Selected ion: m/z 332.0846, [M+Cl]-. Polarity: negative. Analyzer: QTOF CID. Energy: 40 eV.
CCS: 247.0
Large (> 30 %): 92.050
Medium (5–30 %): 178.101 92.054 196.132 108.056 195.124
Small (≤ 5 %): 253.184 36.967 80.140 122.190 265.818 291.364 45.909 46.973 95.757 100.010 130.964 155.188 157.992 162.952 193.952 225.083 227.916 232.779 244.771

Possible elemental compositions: C13H19N3O3S (+1.6 ppm), C9H19N3O8 (-6.8 ppm), C14H20NO4P (+7.4 ppm); 32 CHNOPSFCl formulas within 10 ppm. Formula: C13H19N3O3S. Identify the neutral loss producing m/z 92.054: C10H9ClN2O3. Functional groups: sulfone, urea, pyridine. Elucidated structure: Cc1ccc(CNC(=O)N(C)C2CCS(=O)(=O)C2)cn1.
